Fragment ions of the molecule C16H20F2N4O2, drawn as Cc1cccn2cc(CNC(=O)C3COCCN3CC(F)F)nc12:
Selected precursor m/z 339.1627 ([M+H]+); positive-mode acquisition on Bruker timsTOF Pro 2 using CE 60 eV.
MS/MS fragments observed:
#m/z (Th) | I(rel) (%)
150.0729 | 100
122.0780 | 65
120.0624 | 64
94.0467 | 51
145.0762 | 46
119.0608 | 28
92.0311 | 23
74.0406 | 18
132.0621 | 8
92.0500 | 8
85.0527 | 5
106.0469 | 4
65.0202 | 3
CCS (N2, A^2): 175.9
